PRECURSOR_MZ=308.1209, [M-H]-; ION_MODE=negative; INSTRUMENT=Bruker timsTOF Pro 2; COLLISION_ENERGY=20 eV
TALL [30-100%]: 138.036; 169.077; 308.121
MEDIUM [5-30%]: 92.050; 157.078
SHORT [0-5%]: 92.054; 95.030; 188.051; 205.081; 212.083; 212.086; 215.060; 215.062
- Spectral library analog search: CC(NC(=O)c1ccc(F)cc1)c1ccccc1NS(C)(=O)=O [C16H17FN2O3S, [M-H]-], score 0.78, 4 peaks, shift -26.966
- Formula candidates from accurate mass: C18H16FN3O (+1.4 ppm), C13H16F5N3 (+5.6 ppm), C12H18F3N3O3 (-6.0 ppm); 34 CHNOPSFCl formulas within 10 ppm
- Molecular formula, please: C18H16FN3O
- Assign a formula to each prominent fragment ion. 215.062 C12H8FN2O-; 169.077 C11H9N2-; 157.078 C10H9N2-; 138.036 C7H5FNO-; 92.050 C6H6N-
- Which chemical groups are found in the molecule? amide; benzene ring; pyrazole; aryl fluoride
- SMILES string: O=C(NCCc1cnn(-c2ccccc2)c1)c1cccc(F)c1
- Any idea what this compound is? 3-fluoro-N-[2-(1-phenyl-1H-pyrazol-4-yl)ethyl]benzamide
